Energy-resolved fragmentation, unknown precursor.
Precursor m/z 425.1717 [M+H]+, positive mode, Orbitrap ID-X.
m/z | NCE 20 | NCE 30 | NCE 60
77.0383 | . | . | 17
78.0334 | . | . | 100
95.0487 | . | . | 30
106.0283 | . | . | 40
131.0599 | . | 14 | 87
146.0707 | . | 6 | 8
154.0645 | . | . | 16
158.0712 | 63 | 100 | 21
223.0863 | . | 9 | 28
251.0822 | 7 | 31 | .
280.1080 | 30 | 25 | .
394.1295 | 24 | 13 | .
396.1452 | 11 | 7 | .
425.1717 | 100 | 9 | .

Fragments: 394.1295 C23H16N5O2+, 280.1080 C16H14N3O2+, 251.0822 C15H11N2O2+, 223.0863 C14H11N2O+, 158.0712 C9H8N3+, 77.0383 C6H5+
Formula: C24H20N6O2
Smiles: Cc1ccc(-c2cc(C(=O)NCc3nncn3-c3ccccc3)c3c(C)noc3n2)cc1
